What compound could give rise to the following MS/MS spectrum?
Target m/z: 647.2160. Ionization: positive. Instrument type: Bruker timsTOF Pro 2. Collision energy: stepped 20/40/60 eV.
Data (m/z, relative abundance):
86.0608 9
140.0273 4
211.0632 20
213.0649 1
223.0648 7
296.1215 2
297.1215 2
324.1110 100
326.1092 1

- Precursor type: [2M+H]+
- Elemental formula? C15H18ClN3O3
- Present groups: amide; lactam; secondary amine; benzene ring; morpholine; aryl chloride
- What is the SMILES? O=C(NC1CCN(c2ccccc2Cl)C1=O)C1CNCCO1
- Assigned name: N-[1-(2-chlorophenyl)-2-oxopyrrolidin-3-yl]morpholine-2-carboxamide
